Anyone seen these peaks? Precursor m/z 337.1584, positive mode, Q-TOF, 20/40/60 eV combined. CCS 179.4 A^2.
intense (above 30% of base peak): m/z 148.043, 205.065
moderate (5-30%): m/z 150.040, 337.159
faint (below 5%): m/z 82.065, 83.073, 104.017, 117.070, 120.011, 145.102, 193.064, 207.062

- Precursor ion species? [M+H]+
- Neutral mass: 336.1508
- Ion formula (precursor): C17H25N2O3S+
- Peak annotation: 148.043 C5H10NO2S+; 145.102 C11H13+; 82.065 C5H8N+
- Give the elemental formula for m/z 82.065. C5H8N+
- What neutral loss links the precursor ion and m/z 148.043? C12H15NO
- What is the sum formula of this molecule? C17H24N2O3S
- Rings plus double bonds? 7
- Detected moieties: amide; sulfone; tertiary amine; benzene ring
- Structure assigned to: 4-[2-(3,3-dimethyl-2-phenylazetidin-1-yl)-2-oxoethyl]-1lambda6-thiomorpholine-1,1-dione
- Give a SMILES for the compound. CC1(C)CN(C(=O)CN2CCS(=O)(=O)CC2)C1c1ccccc1
